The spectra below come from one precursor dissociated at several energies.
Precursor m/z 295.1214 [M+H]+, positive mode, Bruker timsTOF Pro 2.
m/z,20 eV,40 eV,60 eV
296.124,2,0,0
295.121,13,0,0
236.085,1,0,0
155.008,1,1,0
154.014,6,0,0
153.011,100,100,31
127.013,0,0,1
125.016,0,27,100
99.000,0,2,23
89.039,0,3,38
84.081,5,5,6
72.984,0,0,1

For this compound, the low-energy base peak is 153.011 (C8H6ClO+) and the high-energy base peak is 125.016 (C7H6Cl+).
Q: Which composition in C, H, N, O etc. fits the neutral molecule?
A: C15H19ClN2O2
Q: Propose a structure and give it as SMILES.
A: Cc1ccc(C(=O)N(C)C2CCCCNC2=O)c(Cl)c1
